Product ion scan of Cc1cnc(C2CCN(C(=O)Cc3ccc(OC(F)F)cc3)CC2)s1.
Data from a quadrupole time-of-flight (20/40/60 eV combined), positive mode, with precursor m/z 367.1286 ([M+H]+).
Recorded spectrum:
367.1297 999 C18H21F2N2O2S+
183.0959 605
107.0498 383
166.0693 260
157.0466 255 C8H7F2O+
181.0801 149
100.0221 81
347.1233 69 C18H20FN2O2S+
